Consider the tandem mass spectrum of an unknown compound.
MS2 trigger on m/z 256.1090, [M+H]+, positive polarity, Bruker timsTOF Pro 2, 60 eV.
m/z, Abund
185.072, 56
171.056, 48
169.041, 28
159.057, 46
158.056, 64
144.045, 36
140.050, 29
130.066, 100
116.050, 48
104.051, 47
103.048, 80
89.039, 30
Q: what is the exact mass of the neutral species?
255.1008
Best-matching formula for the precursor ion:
C14H14N3O2+
Formula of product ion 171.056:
C10H7N2O+
Neutral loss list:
C4H9NO (morpholine) to 169.041
Which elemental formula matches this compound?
C14H13N3O2
Functional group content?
aniline nitrogen; benzene ring; morpholine; furan; pyrimidine
What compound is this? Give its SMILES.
c1ccc2c(c1)oc1c(N3CCOCC3)ncnc12
